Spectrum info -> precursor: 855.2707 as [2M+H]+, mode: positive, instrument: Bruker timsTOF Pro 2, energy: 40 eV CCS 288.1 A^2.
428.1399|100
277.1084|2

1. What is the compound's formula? C20H21N5O4S
2. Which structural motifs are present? amide, sulfonamide, benzene ring, pyridine, morpholine, pyrazole
3. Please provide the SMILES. c1cncc(-n2cc(C(=O)Nc3ccc(C)c(S(=O)(=O)N4CCOCC4)c3)cn2)c1
4. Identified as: N-[4-methyl-3-(morpholine-4-sulfonyl)phenyl]-1-(pyridin-3-yl)-1H-pyrazole-4-carboxamide
